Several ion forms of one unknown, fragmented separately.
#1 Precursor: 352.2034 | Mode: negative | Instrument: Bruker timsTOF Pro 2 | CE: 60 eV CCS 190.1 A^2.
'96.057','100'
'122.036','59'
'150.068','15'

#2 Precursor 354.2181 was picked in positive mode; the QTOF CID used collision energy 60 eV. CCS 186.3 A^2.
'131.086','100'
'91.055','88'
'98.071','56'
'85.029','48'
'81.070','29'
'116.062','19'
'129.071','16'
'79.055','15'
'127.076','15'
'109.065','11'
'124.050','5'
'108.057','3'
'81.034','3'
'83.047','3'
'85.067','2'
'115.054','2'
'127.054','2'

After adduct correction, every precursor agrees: 353.2107 from 352.2034 as [M-H]-; 353.2108 from 354.2181 as [M+H]+.
Suggest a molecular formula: C21H27N3O2. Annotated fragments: from the [M+H]+ precursor, 131.086 C10H11+, 98.071 C4H8N3+, 91.055 C7H7+, 85.029 C4H5O2+, 81.070 C6H9+. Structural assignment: O1CCCC1CCC(=O)Nc1c(C)cnn1C1CCCc2ccccc21.
